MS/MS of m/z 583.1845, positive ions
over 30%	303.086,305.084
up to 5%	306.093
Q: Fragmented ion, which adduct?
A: [2M+Na]+
Q: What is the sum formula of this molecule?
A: C14H17ClN2O2
Q: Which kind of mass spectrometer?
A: Bruker timsTOF Pro 2
Q: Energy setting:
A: 20 eV
Q: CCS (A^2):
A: 235.4
